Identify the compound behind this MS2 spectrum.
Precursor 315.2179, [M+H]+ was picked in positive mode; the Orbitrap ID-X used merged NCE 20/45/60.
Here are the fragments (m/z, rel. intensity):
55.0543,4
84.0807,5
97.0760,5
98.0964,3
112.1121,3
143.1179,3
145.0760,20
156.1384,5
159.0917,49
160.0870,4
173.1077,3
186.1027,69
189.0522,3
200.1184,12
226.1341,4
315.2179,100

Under [M+H]+, neutral M equals 315.2179 - 1.0073 = 314.2106 Da.
Neutral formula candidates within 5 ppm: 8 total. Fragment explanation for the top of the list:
C18H26N4O -0.1 ppm, 98%
C8H24F2N10O +1.2 ppm, 77%
C15H27FN4O2 -3.8 ppm, 15%
C11H23FN10 +4.8 ppm, 19%
Evidence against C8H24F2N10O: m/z 156.1384 is matched only by C9H18NO+ from C18H26N4O.
The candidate C18H26N4O wins on explained fragment intensity; error -0.1 ppm, RDBE 8.
Fragment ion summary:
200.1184 C12H14N3+, loss of C6H13NO
186.1027 C11H12N3+, loss of C7H15NO
145.0760 C9H9N2+, loss of C9H18N2O
97.0760 C5H9N2+, loss of C13H18N2O
84.0807 C5H10N+, loss of C13H17N3O
These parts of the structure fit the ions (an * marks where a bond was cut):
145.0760 *c1ncnc2ccc(C)cc12
97.0760 *N1CCN(*)C(C)C1
Name: 2-methyl-1-[3-methyl-4-(6-methylquinazolin-4-yl)piperazin-1-yl]propan-2-ol; Formula: C18H26N4O; SMILES: Cc1ccc2ncnc(N3CCN(CC(C)(C)O)CC3C)c2c1
